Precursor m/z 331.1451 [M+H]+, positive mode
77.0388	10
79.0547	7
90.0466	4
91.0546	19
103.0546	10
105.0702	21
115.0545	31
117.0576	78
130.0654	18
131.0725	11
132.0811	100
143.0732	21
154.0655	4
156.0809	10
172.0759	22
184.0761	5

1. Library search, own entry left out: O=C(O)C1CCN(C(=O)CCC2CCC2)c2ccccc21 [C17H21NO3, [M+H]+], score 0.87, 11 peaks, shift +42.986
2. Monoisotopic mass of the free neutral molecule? 330.1368
3. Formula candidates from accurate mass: C21H18N2O2 (+3.0 ppm), C10H24ClFN6OS (-8.1 ppm), C18H19F5 (-8.7 ppm), C12H26O8S (+9.0 ppm); 58 CHNOPSFCl formulas within 10 ppm
4. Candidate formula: C21H18N2O2
5. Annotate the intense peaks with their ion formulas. 172.0759 C11H10NO+; 143.0732 C10H9N+; 132.0811 C9H10N+; 117.0576 C8H7N+; 105.0702 C8H9+
6. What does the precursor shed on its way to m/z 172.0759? C10H9NO
7. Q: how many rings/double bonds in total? 14
8. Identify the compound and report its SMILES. O=C(COc1ccc(-c2ccccc2)nc1)N1CCc2ccccc21
9. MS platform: Bruker timsTOF Pro 2
10. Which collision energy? 60 eV
